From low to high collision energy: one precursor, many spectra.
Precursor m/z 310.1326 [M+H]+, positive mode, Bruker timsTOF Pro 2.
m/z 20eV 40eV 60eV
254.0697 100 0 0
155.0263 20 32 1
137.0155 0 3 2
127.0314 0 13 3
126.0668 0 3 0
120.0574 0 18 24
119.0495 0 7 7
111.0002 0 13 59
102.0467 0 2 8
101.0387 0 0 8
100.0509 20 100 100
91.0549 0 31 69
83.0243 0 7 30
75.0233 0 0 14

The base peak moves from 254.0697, C11H13ClN3O2+, at the lowest energy to 100.0509, C3H6N3O+, at the highest.
1. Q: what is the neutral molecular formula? C15H20ClN3O2
2. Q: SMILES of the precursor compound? Cc1nn(C(C)(C)C)c(=O)n1CCOc1cccc(Cl)c1
